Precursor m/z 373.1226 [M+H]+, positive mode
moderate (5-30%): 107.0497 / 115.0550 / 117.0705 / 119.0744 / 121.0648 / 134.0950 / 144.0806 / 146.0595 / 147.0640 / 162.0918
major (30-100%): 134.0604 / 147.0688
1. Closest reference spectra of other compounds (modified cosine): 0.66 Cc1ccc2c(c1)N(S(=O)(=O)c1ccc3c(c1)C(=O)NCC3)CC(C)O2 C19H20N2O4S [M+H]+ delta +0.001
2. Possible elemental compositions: C16H27ClF2OS2 (-1.8 ppm), C19H20N2O4S (+2.5 ppm), C8H21Cl2F3N8O (-3.8 ppm), C14H20F4N2O3S (+6.0 ppm), C12H21FN2O10 (-7.3 ppm); 126 CHNOPSFCl formulas within 10 ppm
3. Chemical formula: C19H20N2O4S
4. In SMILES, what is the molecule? Cc1ccc2c(c1)OC(C)CN2S(=O)(=O)c1ccc2c(c1)C(=O)NCC2
5. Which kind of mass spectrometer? Bruker timsTOF Pro 2
6. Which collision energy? 60 eV
7. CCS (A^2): 256.9
